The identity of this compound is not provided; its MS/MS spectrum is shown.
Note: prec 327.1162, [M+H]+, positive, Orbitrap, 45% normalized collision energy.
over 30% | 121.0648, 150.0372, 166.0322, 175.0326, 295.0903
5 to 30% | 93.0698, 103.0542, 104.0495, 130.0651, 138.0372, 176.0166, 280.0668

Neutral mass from [M+H]+: 327.1162 - 1.0073 = 326.1089 Da.
Q: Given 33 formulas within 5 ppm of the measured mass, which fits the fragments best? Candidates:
C18H18N2O2S +0.1 ppm, 100%
C10H14N8O5 +0.6 ppm, 97%
C8H16F2N8O2S +1.3 ppm, 100%
C11H15FN8OS +4.8 ppm, 82%
Tied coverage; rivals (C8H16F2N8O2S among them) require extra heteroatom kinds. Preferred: C18H18N2O2S, +0.1 ppm, RDBE 11.
Top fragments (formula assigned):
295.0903 C17H15N2OS+, loss of methanol (CH4O)
280.0668 C16H12N2OS+, loss of C2H7O
175.0326 C9H7N2S+, loss of C9H12O2
121.0648 C8H9O+, loss of C10H10N2OS
103.0542 C8H7+, loss of C10H12N2O2S
Candidate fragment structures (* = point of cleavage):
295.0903 *CCc1ccc(Oc2ncnc3sc4c(c23)CCC4)cc1
280.0668 *Cc1ccc(Oc2ncnc3sc4c(c23)CCC4)cc1
175.0326 *c1ncnc2sc3c(c12)CCC3
103.0542 *CCc1ccc(*)cc1
Hence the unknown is COCCc1ccc(Oc2ncnc3sc4c(c23)CCC4)cc1, corresponding to C18H18N2O2S.
